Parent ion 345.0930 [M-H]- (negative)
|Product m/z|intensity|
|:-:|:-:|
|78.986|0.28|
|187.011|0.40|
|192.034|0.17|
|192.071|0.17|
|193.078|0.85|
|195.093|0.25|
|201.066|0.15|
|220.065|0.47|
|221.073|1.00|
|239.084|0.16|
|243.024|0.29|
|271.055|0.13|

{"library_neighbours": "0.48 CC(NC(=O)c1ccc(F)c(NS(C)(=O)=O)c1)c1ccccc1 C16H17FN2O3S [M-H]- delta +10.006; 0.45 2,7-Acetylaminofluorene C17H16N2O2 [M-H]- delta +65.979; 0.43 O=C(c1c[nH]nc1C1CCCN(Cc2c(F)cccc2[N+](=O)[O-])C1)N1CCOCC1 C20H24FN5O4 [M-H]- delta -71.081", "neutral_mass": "346.0999", "formula": "C14H19FN2O5S", "fragments": "243.024 C9H8FN2O3S-; 221.073 C11H10FN2O2-; 193.078 C10H10FN2O-; 187.011 C7H6FNO2S-; 78.986 CH3O2S-", "rdbe": "6", "name": "ethyl 2-[N-ethyl-1-(4-fluoro-3-methanesulfonamidophenyl)formamido]acetate", "smiles": "CCOC(=O)CN(CC)C(=O)c1ccc(F)c(NS(C)(=O)=O)c1", "instrument": "Bruker timsTOF Pro 2", "collision_energy": "40 eV", "ccs": "176.6"}
